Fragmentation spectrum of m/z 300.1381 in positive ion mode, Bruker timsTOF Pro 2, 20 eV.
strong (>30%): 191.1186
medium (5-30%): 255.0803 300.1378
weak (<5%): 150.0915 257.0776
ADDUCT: [M+H]+
NEUTRAL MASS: 299.1304
CANDIDATE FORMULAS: C13H18F5NO (-0.1 ppm), C13H21N3O3S (+1.5 ppm), C10H25N3O3S2 (-9.7 ppm); 31 CHNOPSFCl formulas within 10 ppm
FORMULA: C13H21N3O3S
PRECURSOR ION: C13H22N3O3S+
FRAGMENTS: 255.0803 C11H15N2O3S+, 191.1186 C11H15N2O+, 150.0915 C9H12NO+
SMILES: CN(C)S(=O)(=O)N1CCN(c2cccc(OC)c2)CC1
